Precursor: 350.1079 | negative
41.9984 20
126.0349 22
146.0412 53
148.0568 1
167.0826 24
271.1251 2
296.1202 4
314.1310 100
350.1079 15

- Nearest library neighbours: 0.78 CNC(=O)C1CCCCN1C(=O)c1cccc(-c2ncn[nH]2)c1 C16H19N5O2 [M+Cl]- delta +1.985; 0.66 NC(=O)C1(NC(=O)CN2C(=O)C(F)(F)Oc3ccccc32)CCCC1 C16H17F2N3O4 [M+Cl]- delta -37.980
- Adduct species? [M+Cl]-
- Neutral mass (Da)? 315.1383
- MolecularFormula: C17H18FN3O2
- Which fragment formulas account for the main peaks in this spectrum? 314.1310 C17H17FN3O2-, 296.1202 C17H15FN3O-, 167.0826 C8H11N2O2-, 146.0412 C9H5FN-, 126.0349 C9H4N-, 41.9984 CNO-
- Canonical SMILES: NC(=O)C1(NC(=O)c2cnc3ccc(F)cc3c2)CCCCC1
- Instrument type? Orbitrap ID-X, MSn scans merged into one pseudo-MS2
- CE: merged NCE 15/20/40/60
